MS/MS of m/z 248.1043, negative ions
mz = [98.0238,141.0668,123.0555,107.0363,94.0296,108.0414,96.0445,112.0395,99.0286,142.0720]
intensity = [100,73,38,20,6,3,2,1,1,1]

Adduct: [M-H]-
Candidate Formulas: C12H15N3O3 (+0.9 ppm), C7H16ClN7O (+4.4 ppm), C10H20NO4P (-5.7 ppm); 10 CHNOPSFCl formulas within 10 ppm
Formula: C12H15N3O3
Smiles: CN1CC(C(=O)NCc2ncccc2O)CC1=O
Name: N-[(3-hydroxypyridin-2-yl)methyl]-1-methyl-5-oxopyrrolidine-3-carboxamide
Instrument: Bruker timsTOF Pro 2
Collision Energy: 40 eV
Ccs: 170.3
